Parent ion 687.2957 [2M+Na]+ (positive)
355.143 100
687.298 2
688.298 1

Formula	C21H20N2O2
Precursor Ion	C42H40N4NaO4+
Fragments	355.143 C21H20N2NaO2+
Instrument	Bruker timsTOF Pro 2
Collision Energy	stepped 20/40/60 eV
Ccs	262.1
